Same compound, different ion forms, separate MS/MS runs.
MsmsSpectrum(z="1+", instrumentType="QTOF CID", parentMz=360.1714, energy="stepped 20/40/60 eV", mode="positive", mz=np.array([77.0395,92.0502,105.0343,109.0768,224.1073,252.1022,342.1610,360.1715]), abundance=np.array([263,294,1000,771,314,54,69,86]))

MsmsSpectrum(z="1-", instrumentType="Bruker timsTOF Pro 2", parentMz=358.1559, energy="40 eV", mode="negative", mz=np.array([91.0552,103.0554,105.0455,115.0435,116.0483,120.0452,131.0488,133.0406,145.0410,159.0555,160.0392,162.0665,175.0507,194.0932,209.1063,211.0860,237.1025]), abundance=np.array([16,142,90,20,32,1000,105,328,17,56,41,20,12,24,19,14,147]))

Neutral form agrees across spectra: 359.1641 from 360.1714 as [M+H]+; 359.1632 from 358.1559 as [M-H]-.
1. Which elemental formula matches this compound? C22H21N3O2
2. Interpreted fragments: from the [M+H]+ precursor, 224.1073 C15H14NO+; 109.0768 C6H9N2+; 105.0343 C7H5O+; 92.0502 C6H6N+; 77.0395 C6H5+
3. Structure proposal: O=C(NC(Cc1ccccc1)C(=O)NCc1ccccn1)c1ccccc1
